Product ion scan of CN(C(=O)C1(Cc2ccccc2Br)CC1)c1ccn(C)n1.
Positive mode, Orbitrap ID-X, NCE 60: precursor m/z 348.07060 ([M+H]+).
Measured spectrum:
msms:
  - [82.05232, 5, "C4H6N2+"]
  - [83.06014, 5, "C4H7N2+"]
  - [97.06324, 9, "C4H7N3+"]
  - [110.07113, 87, "C5H8N3+"]
  - [112.08679, 9, "C5H10N3+"]
  - [115.05409, 15]
  - [116.06193, 5]
  - [129.06978, 48, "C10H9+"]
  - [130.07762, 100, "C10H10+"]
  - [138.10257, 9, "C7H12N3+"]
  - [168.96493, 19, "C7H6Br+"]
  - [169.07619, 6]
